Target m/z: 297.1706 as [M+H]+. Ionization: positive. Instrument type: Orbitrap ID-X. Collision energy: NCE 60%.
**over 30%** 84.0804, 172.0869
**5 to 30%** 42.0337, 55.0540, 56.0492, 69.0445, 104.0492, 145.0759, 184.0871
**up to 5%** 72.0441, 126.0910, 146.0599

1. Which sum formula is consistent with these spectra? C17H20N4O
2. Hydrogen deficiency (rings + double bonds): 10
3. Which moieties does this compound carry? amide, aniline nitrogen, benzene ring, piperidine, pyrimidine
4. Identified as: 1-{4-[(6-phenylpyrimidin-4-yl)amino]piperidin-1-yl}ethan-1-one
5. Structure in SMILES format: CC(=O)N1CCC(Nc2cc(-c3ccccc3)ncn2)CC1
